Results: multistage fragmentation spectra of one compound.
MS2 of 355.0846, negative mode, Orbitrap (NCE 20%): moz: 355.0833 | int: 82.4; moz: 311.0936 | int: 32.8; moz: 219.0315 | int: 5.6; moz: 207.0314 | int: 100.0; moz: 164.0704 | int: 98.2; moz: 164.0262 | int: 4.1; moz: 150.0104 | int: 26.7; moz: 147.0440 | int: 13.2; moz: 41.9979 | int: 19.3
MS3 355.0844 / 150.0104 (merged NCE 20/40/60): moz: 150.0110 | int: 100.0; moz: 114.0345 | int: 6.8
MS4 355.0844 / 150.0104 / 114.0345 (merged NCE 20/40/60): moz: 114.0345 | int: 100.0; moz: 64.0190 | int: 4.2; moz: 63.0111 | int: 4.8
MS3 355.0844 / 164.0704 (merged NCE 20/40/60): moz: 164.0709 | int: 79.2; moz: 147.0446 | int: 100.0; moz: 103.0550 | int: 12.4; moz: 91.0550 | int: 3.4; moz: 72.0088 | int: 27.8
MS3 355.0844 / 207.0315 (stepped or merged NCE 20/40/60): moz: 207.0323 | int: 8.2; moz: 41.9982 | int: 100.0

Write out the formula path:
C19H16ClN2O3-, minus C9H8O2 gives C10H8ClN2O-
1. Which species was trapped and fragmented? [M-H]-
2. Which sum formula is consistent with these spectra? C19H17ClN2O3
3. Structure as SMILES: O=C(Cn1ccc2ccc(Cl)cc21)NC(Cc1ccccc1)C(=O)O
